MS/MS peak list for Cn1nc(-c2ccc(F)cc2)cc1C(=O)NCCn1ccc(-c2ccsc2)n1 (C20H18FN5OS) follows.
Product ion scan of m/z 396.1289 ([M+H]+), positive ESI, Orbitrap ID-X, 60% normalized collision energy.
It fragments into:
idx;m/z;height %
1;70.0286;2
2;134.0399;29
3;151.0324;2
4;175.0665;8
5;177.0821;4
6;202.0772;5
7;203.0613;100
8;230.1468;2
9;246.1036;34
